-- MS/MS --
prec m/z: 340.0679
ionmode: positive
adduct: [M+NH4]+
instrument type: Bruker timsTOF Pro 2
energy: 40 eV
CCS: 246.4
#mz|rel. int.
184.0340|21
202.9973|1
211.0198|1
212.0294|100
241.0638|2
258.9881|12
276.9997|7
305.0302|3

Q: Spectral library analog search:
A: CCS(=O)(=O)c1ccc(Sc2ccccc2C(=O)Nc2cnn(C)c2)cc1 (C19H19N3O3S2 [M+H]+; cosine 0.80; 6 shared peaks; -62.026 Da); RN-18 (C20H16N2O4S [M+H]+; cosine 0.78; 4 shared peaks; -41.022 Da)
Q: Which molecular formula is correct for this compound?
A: C15H14O4S2
Q: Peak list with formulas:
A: 276.9997 C13H9O3S2+, 258.9881 C13H7O2S2+, 212.0294 C13H8OS+, 184.0340 C12H8S+
Q: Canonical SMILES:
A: CCS(=O)(=O)c1ccc(Sc2ccccc2C(=O)O)cc1
Q: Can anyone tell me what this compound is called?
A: 2-{[4-(ethanesulfonyl)phenyl]sulfanyl}benzoic acid
